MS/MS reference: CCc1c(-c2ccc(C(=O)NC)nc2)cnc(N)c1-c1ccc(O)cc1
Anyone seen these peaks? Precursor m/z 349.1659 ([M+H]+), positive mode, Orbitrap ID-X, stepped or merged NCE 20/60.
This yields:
#m/z (Th),relative abundance
218.097,4
245.108,5
246.091,6
260.095,11
263.107,4
273.102,22
275.118,11
276.114,25
291.113,5
292.145,13
333.135,33
349.166,100
